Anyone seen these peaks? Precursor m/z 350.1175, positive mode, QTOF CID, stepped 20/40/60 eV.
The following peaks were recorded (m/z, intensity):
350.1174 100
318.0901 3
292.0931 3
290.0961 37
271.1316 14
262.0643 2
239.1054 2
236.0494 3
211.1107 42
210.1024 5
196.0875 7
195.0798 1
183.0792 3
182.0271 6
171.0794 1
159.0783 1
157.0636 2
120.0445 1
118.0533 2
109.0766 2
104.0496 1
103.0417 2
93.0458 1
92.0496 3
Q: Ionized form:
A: [M+H]+
Q: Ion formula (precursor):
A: C16H20N3O4S+
Q: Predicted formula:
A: C16H19N3O4S
Q: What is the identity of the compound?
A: methyl 3-(4-methanesulfonylphenyl)-5H,6H,7H,8H,9H-[1,2,4]triazolo[4,3-a]azepine-7-carboxylate
Q: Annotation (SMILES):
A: COC(=O)C1CCc2nnc(-c3ccc(S(C)(=O)=O)cc3)n2CC1
